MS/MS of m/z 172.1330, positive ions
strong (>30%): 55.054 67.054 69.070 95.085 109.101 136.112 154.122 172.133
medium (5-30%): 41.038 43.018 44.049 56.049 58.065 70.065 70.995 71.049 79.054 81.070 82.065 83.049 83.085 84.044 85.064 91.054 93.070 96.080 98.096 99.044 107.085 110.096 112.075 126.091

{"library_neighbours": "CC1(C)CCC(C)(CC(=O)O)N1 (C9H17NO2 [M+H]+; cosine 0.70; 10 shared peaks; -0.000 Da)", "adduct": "[M+H]+", "formula": "C9H17NO2", "fragments": "154.122 C9H16NO+; 136.112 C9H14N+; 109.101 C8H13+; 95.085 C7H11+; 71.049 C4H7O+; 69.070 C5H9+; 67.054 C5H7+; 55.054 C4H7+", "neutral_losses": "H2O (water) to 154.122; H4O2 (two waters) to 136.112", "groups": "carboxylic acid; secondary amine; piperidine", "smiles": "CC1CNCCC1CCC(=O)O", "name": "3-(3-methylpiperidin-4-yl)propanoic acid", "instrument": "Orbitrap ID-X", "collision_energy": "NCE 45%"}
